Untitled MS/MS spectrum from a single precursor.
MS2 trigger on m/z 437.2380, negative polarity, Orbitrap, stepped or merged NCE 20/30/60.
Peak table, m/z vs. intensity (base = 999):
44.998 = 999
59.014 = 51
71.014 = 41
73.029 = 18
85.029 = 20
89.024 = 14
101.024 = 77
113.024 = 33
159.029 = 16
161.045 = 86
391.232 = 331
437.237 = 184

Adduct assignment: [M+HCOO]-. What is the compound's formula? C19H36O8. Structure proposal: C(CC1C(COC2OC(CO)C(O)C(O)C2O)CC(O)CC1(C)C)C(C)O.
